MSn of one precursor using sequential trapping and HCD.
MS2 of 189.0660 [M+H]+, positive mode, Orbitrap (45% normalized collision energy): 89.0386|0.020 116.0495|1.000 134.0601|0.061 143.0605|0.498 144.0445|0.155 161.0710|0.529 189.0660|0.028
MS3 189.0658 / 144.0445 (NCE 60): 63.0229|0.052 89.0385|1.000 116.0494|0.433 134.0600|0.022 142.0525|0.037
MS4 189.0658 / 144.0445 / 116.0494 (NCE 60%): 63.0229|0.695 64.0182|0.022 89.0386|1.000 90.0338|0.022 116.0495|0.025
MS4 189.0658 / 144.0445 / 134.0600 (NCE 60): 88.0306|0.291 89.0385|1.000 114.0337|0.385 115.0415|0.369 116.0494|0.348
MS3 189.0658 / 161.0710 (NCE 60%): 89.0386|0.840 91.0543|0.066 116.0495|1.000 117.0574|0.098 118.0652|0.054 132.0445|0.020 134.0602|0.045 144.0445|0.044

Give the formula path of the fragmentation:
C10H9N2O2+, minus CH3NO gives C9H6NO+, minus CO gives C8H6N+
C10H9N2O2+, minus CO gives C9H9N2O+
What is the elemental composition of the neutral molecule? C10H8N2O2. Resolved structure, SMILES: Nc1c(C(=O)O)ncc2ccccc12.
